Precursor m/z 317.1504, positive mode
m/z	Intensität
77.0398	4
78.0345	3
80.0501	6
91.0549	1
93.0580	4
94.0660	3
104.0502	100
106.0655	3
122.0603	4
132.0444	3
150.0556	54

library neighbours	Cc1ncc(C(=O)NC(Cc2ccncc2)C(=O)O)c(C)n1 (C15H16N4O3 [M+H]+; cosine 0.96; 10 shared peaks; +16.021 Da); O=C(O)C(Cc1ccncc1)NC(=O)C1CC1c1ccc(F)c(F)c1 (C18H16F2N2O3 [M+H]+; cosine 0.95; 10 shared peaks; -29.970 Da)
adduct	[M+H]+
neutral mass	316.1423
candidate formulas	C8H22FN6O4P (+2.2 ppm), C17H20N2O4 (+2.6 ppm), C17H20F4O (-6.0 ppm), C17H21ClN4 (-7.4 ppm); 45 CHNOPSFCl formulas within 10 ppm
formula	C17H20N2O4
fragments	150.0556 C8H8NO2+, 122.0603 C7H8NO+, 106.0655 C7H8N+, 104.0502 C7H6N+, 93.0580 C6H7N+, 80.0501 C5H6N+, 77.0398 C6H5+
smiles	O=C(O)C(Cc1ccncc1)NC(=O)C12CC1COC21CCC1
instrument	Bruker timsTOF Pro 2
collision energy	60 eV
ccs	200.0
